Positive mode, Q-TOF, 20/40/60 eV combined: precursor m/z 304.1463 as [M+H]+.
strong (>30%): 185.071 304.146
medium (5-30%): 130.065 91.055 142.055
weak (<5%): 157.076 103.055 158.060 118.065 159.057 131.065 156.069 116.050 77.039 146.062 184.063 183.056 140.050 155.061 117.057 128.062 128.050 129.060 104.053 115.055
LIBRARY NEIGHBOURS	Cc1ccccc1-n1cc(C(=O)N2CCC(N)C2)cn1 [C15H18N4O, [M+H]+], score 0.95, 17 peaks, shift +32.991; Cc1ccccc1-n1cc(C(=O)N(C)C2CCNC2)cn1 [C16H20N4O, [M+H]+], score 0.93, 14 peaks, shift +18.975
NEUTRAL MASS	303.1383
FORMULA	C16H18FN3O2
RDBE	9
SMILES	Cc1ccccc1-n1cc(C(=O)N2CCOC(CF)C2)cn1
